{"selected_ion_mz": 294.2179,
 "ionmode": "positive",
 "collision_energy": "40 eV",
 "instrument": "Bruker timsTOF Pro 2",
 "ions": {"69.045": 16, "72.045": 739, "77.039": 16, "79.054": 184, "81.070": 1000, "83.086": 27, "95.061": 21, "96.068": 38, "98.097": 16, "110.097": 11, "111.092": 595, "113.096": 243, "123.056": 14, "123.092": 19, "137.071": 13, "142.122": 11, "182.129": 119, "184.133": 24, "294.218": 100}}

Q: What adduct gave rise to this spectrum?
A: [M+H]+
Q: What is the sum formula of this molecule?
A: C16H27N3O2
Q: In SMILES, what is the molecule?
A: C(=O)(CCn1ccnc1C(C)C)NC1(COC)CCCC1
Q: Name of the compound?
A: N-[1-(methoxymethyl)cyclopentyl]-3-[2-(propan-2-yl)-1H-imidazol-1-yl]propanamide
